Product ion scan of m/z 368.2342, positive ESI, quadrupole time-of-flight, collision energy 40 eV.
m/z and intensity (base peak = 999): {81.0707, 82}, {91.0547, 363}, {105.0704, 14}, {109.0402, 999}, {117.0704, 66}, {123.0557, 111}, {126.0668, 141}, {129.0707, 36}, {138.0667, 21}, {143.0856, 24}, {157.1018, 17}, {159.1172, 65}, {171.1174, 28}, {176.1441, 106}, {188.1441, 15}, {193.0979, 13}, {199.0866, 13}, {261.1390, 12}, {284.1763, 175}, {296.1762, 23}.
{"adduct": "[M+H]+", "formula": "C22H29N3O2", "smiles": "Cc1cc(C(=O)NCC2CCCC2c2ccccc2)n(C2CCOCC2)n1"}
